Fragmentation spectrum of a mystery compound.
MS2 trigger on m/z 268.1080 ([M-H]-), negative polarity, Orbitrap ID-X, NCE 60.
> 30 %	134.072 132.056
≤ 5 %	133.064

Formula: C15H15N3O2
Smiles: O=C(O)c1cccc(CNc2ncnc3c2CCC3)c1
